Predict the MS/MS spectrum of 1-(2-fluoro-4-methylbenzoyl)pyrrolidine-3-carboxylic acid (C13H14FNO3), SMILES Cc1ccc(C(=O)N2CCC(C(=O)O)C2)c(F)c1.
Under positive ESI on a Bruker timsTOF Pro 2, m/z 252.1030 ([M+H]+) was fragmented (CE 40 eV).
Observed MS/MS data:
# mass/charge,I(rel) %
83.030,6
109.046,34
137.040,100
Collision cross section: 153.0
